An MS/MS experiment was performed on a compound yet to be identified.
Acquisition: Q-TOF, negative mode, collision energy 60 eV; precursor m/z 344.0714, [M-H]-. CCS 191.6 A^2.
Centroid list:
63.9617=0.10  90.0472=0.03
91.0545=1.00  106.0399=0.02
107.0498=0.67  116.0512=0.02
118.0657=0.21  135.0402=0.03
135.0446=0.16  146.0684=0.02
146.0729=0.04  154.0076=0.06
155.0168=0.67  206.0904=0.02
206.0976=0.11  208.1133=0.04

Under [M-H]-, neutral M equals 344.0714 + 1.0073 = 345.0787 Da.
The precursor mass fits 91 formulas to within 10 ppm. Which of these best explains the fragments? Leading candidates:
C8H17ClFN7O3S +0.2 ppm, 99%
C16H15N3O4S +1.0 ppm, 100%
C13H16FN3O5S -2.3 ppm, 100%
C14H20NO5PS -3.8 ppm, 99%
C10H16N7O3PS +4.0 ppm, 99%
Coverage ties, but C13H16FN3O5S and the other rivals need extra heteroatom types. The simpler C16H15N3O4S is right (+1.0 ppm; RDBE 11).
Top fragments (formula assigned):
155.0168 C7H7O2S-, loss of C9H7N3O2
135.0446 C8H7O2-, loss of C8H7N3O2S
107.0498 C7H7O-, loss of C9H7N3O3S
91.0545 C7H7-, loss of C9H7N3O4S
63.9617 O2S-, loss of C16H14N3O2
Putative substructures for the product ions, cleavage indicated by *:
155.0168 *c1ccc(S(*)(=O)=O)cc1C
135.0446 *c1ccc(C(=O)O)c(C)c1
91.0545 *c1ccc(*)c(C)c1
Best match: 2-methyl-4-[(3-methyl-1H-indazol-6-yl)sulfamoyl]benzoic acid (C16H15N3O4S), SMILES Cc1cc(S(=O)(=O)Nc2ccc3c(C)n[nH]c3c2)ccc1C(=O)O
